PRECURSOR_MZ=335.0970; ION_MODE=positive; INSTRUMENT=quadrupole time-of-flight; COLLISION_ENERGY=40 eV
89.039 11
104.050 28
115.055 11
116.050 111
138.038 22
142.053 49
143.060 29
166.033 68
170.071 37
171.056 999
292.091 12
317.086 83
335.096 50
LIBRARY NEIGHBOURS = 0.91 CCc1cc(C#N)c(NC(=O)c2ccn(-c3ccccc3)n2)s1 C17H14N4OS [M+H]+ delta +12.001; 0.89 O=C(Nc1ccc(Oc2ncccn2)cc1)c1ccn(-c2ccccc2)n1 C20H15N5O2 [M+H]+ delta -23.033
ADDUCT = [M+H]+
NEUTRAL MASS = 334.0888
FORMULA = C18H14N4OS
FRAGMENTS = 317.086 C18H13N4S+, 171.056 C10H7N2O+, 170.071 C10H8N3+, 166.033 C8H8NOS+, 142.053 C9H6N2+
NEUTRAL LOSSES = H2O (water) to 317.086
SMILES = N#Cc1c(NC(=O)c2ccn(-c3ccccc3)n2)sc2c1CCC2
